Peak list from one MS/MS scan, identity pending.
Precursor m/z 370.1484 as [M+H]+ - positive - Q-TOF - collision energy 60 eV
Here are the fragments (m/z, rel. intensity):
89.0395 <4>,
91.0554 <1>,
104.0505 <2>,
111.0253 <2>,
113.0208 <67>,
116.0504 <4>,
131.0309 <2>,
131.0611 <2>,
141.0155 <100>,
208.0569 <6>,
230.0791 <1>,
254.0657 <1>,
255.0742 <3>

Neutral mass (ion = [M+H]+): 370.1484 - 1.0073 = 369.1411 Da.
79 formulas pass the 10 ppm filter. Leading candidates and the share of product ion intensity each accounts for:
C16H18F3N5O2 -0.4 ppm, 100%
C17H22F2N3O2P -1.8 ppm, 100%
C18H22ClF2N3O -2.2 ppm, 99%
C19H17F2N5O +2.7 ppm, 100%
C13H19N7O6 +3.9 ppm, 99%
Although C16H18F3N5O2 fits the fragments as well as C19H17F2N5O does, the formula is C19H17F2N5O (+2.7 ppm, RDBE 13).
Fragment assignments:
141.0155 C7H3F2O+, loss of C12H15N5
113.0208 C6H3F2+, loss of C13H15N5O
Record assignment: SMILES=c1(C)cccc(-c2nnnn2C2CC2C)c1NC(=O)c1cc(F)ccc1F; formula=C19H17F2N5O
A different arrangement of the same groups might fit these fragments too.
